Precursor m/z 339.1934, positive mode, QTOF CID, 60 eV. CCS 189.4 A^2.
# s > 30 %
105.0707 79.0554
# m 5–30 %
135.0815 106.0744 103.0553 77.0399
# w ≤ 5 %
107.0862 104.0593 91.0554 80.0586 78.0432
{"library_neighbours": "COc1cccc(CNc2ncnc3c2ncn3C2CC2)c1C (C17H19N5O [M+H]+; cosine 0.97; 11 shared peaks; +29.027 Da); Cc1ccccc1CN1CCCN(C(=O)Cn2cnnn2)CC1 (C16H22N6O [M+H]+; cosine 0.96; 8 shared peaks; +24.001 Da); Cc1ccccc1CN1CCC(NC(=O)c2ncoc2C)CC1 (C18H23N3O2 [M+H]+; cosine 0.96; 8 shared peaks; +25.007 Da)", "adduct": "[M+H]+", "formula": "C18H22N6O", "precursor_ion": "C18H23N6O+", "smiles": "COc1ccc(C)cc1CN1CCN(c2ccc3nncn3n2)CC1"}
